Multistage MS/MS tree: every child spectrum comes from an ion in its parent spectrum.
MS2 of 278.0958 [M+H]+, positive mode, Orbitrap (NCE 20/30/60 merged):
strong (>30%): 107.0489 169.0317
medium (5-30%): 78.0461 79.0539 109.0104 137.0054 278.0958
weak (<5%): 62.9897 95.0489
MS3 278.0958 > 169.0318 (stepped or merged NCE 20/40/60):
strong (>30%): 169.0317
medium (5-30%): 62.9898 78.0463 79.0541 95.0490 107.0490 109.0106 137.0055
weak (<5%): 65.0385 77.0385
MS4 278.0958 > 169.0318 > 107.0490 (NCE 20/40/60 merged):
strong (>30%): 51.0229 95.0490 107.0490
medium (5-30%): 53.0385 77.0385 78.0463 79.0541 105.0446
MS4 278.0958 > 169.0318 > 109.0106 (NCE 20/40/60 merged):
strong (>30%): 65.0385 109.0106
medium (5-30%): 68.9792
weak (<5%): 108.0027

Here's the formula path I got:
C13H16N3O2S+ -(C5H7N3)-> C8H9O2S+ -(CH2OS)-> C7H7O+
C13H16N3O2S+ -(C5H7N3)-> C8H9O2S+ -(C2H4O2)-> C6H5S+
- Provide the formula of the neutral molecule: C13H15N3O2S
- In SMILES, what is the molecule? CS(=O)(=O)c1ccccc1Cn1cc(C2CC2)nn1
